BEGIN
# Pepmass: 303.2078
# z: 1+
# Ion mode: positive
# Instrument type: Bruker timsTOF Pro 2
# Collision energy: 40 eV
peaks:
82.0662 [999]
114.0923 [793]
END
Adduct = [M+H]+
Neutral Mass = 302.1994
Candidate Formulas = C11H26N8S (+1.4 ppm), C18H26N2O2 (+3.6 ppm), C13H27ClN6 (+6.5 ppm), C15H30N2O2S (-7.5 ppm), C13H24F2N6 (-8.4 ppm); 13 CHNOPSFCl formulas within 10 ppm
Formula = C18H26N2O2
Rdbe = 7
Name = (2S,4S)-4-methoxy-1-methyl-N-[(3-phenylcyclobutyl)methyl]pyrrolidine-2-carboxamide
Smiles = COC1CC(C(=O)NCC2CC(c3ccccc3)C2)N(C)C1
